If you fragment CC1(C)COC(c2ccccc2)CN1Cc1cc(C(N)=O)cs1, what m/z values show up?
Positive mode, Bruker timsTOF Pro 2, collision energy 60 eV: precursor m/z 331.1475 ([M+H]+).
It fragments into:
140.0169[301]
122.9904[43]
113.0061[1000]
112.0221[64]
97.0113[122]
94.9958[110]
85.0113[260]
CCS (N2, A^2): 182.6
